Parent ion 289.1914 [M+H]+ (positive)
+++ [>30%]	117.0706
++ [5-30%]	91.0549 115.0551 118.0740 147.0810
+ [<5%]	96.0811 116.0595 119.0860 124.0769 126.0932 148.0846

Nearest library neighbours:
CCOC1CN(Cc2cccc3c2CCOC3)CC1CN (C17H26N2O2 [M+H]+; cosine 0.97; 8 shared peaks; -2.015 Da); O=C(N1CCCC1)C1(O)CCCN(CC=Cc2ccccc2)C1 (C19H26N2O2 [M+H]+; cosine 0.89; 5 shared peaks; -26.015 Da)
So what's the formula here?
C17H24N2O2
What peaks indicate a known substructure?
91.0549 = benzyl/tropylium
Q: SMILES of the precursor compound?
NC(=O)CC1CCCN(Cc2cccc3c2CCOC3)C1
MS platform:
Bruker timsTOF Pro 2
Which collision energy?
40 eV
Collision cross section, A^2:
170.7
